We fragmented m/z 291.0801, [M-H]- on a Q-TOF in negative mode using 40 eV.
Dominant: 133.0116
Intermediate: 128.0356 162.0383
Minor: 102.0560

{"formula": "C14H16N2O3S", "precursor_ion": "C14H15N2O3S-", "fragments": "162.0383 C9H8NS-; 133.0116 C8H5S-; 128.0356 C5H6NO3-; 102.0560 C4H8NO2-", "smiles": "O=C(NCc1cc2ccccc2s1)NC1COCC1O"}
